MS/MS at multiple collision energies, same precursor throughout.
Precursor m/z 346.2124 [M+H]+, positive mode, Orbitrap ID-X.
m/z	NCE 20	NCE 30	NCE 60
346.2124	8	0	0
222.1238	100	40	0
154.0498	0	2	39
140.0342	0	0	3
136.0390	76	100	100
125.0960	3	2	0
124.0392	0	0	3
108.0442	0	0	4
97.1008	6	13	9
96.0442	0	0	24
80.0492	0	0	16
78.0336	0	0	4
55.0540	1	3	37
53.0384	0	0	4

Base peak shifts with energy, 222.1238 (C11H16N3O2+) first, then 136.0390 (C7H6NO2+) at the top of the ramp.
What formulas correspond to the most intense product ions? 222.1238 C11H16N3O2+; 136.0390 C7H6NO2+; 97.1008 C7H13+; 96.0442 C5H6NO+; 80.0492 C5H6N+; 55.0540 C4H7+
Neutral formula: C19H27N3O3
What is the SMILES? COc1ncccc1C(=O)N1CCN(C(=O)CC2CCCCC2)CC1
